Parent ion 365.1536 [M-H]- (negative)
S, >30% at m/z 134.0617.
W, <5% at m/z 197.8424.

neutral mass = 366.1613
candidate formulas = C21H23ClN4 (-0.7 ppm), C18H26N2O4S (-1.2 ppm), C18H23F5O2 (-2.6 ppm), C21H25F3S (-5.5 ppm); 78 CHNOPSFCl formulas within 10 ppm
formula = C18H26N2O4S
smiles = Cc1ccc(C(=O)N2CCC(NS(=O)(=O)CC3CCCO3)CC2)cc1
instrument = Bruker timsTOF Pro 2
collision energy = 60 eV
ccs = 202.1
